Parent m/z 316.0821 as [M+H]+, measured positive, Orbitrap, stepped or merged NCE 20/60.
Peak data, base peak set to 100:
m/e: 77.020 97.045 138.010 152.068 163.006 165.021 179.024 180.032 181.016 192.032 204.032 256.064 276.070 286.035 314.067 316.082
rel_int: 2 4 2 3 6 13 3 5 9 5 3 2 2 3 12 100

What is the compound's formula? C14H13ClF3N3
Does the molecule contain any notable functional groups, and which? benzene ring; piperidine; trifluoromethyl; aryl chloride
Resolved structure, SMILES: c1cc(Cl)cc2ncc(N3CCC(C(F)(F)F)CC3)nc12
